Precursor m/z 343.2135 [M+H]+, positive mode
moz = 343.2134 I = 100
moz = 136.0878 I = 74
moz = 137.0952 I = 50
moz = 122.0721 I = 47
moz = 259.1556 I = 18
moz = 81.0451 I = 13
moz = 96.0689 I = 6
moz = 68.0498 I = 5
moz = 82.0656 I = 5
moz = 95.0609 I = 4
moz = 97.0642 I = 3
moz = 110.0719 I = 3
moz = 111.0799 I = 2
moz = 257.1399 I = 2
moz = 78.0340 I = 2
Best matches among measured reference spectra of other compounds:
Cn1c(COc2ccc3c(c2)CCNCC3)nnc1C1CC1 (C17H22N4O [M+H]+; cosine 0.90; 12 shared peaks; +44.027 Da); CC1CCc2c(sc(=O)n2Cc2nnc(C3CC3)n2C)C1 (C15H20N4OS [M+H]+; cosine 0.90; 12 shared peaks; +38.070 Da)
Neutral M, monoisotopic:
342.2056
Formula:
C19H26N4O2
Compound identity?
N-{4-[(5-cyclopropyl-4-methyl-4H-1,2,4-triazol-3-yl)methoxy]phenyl}-N,2,2-trimethylpropanamide
Putative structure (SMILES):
CN(C(=O)C(C)(C)C)c1ccc(OCc2nnc(C3CC3)n2C)cc1
Instrument:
Bruker timsTOF Pro 2
Which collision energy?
stepped 20/40/60 eV
Collision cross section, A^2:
177.2
